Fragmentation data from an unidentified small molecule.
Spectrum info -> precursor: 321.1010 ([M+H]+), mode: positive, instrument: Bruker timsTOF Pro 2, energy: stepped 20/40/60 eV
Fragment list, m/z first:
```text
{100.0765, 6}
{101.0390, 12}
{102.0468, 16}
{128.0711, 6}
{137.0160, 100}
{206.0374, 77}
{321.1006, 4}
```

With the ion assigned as [M+H]+, the free molecule has mass 321.1010 - 1.0073 = 320.0937.
Elemental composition C16H17ClN2O3 (+3.0 ppm, RDBE 9), picked from 75 formulas within 10 ppm.
Subformula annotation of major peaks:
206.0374 C11H9ClNO+, loss of C5H9NO2
128.0711 C6H10NO2+, loss of C10H8ClNO
100.0765 C5H10NO+, loss of C11H8ClNO2
Fragments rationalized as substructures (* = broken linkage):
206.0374 *Cc1nc(C)c(-c2ccc(Cl)cc2)o1
128.0711 *CN1CCCC1C(=O)O
100.0765 *C(=O)C1CCCN1*
It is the C16H17ClN2O3 compound drawn as Clc1ccc(-c2oc(CN3CCCC3C(=O)O)nc2C)cc1.
